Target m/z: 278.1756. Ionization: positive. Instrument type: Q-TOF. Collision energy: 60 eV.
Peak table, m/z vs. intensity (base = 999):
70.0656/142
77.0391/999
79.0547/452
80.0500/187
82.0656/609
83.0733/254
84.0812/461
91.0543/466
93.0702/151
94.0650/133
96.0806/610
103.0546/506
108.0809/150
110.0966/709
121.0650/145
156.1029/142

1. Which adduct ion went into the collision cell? [M+H]+
2. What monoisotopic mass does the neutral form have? 277.1678
3. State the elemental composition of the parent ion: C16H24NO3+
4. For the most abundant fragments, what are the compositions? 110.0966 C7H12N+; 103.0546 C8H7+; 96.0806 C6H10N+; 82.0656 C5H8N+; 77.0391 C6H5+
5. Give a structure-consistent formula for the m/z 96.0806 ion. C6H10N+
6. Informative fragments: 91.0543 = benzyl/tropylium; 84.0812 = tetrahydropyridinium (piperidine type); 77.0391 = phenyl
7. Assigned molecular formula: C16H23NO3
8. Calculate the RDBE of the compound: 6
9. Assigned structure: CCc1cccc(OCCN2CCCC(C(=O)O)C2)c1
10. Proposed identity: 1-[2-(3-ethylphenoxy)ethyl]piperidine-3-carboxylic acid
